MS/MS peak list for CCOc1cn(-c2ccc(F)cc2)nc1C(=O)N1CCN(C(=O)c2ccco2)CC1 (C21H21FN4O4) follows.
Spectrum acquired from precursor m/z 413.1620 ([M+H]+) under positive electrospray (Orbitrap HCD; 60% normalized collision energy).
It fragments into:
Product m/z	norm. int.	assignment
56.0493	162	C3H6N+
110.0397	107
122.0398	726
124.0554	70
150.0711	105
177.0820	105	C10H10FN2+
178.0660	217
205.0405	536	C10H6FN2O2+
205.0768	244	C11H10FN2O+
215.0613	1000	C12H8FN2O+
223.0511	243
233.0719	179	C12H10FN2O2+
